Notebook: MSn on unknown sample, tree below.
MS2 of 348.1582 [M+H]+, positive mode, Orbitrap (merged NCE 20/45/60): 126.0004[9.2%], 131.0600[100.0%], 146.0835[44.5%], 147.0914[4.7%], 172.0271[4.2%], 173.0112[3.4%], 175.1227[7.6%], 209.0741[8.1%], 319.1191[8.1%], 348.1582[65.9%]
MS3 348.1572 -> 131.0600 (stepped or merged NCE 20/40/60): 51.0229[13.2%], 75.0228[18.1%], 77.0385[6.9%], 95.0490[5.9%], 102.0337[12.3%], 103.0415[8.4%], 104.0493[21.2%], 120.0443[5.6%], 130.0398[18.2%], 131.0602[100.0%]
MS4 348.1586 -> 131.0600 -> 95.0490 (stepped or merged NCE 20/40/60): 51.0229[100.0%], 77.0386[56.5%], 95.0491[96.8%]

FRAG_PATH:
C17H23ClN5O+ -(C9H16ClN3O)-> C8H7N2+
formula: C17H22ClN5O
smiles: CCN(CC)c1ccc(C=NNC(=O)c2c(Cl)c(C)nn2C)cc1
